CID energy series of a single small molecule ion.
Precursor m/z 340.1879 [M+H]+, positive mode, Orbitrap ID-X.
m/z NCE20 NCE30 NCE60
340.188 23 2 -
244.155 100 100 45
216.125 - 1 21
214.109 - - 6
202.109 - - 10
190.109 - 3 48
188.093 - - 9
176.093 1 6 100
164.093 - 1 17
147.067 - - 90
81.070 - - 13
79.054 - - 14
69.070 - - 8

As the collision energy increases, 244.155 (C13H18N5+) gives way to 176.093 (C8H10N5+) as the dominant ion.
Fragments	244.155 C13H18N5+, 216.125 C11H14N5+, 190.109 C9H12N5+, 176.093 C8H10N5+, 164.093 C7H10N5+, 147.067 C7H7N4+, 81.070 C6H9+, 79.054 C6H7+
Formula	C17H21N7O
Name	3-[(1-{1,6-dimethyl-1H-pyrazolo[3,4-d]pyrimidin-4-yl}piperidin-4-yl)methyl]-3,4-dihydropyrimidin-4-one
Smiles	Cc1nc(N2CCC(Cn3cnccc3=O)CC2)c2cnn(C)c2n1
